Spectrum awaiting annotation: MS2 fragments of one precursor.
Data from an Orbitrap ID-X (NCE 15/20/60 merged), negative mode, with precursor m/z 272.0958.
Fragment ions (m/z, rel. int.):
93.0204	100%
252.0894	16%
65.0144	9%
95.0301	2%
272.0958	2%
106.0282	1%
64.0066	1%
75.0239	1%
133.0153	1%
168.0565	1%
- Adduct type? [M-H]-
- What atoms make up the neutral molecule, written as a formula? C13H12FN5O
- Best-matching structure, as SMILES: CN(Cc1ccccc1F)C(=O)Cn1cnc(C#N)n1
